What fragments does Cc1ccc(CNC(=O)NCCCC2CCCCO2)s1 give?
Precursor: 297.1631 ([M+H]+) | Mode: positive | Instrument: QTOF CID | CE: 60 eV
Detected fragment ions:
<peak_list>
<ion Mz="67.0544" intensity="16"/>
<ion Mz="77.0386" intensity="23"/>
<ion Mz="78.0464" intensity="18"/>
<ion Mz="79.0539" intensity="5"/>
<ion Mz="81.0696" intensity="6"/>
<ion Mz="111.0266" intensity="100"/>
<ion Mz="124.1125" intensity="3"/>
</peak_list>
CCS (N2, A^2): 169.8
